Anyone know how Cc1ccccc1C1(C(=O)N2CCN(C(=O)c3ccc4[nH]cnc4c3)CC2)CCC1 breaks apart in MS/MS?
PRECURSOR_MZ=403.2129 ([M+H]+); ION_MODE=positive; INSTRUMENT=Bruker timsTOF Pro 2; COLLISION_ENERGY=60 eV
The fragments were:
Mz 117.0704 Int 100 = C9H9+ / Mz 145.0402 Int 78 = C8H5N2O+ / Mz 117.0452 Int 45 = C7H5N2+ / Mz 115.0547 Int 39 = C9H7+ / Mz 105.0703 Int 21 = C8H9+ / Mz 91.0548 Int 20 = C7H7+ / Mz 145.1016 Int 16 = C11H13+ / Mz 130.0780 Int 13 = C10H10+ / Mz 90.0344 Int 5 = C6H4N+ / Mz 129.0699 Int 4 = C10H9+ / Mz 231.1255 Int 3 = C12H15N4O+ / Mz 128.0628 Int 3 = C10H8+
CCS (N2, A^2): 202.9
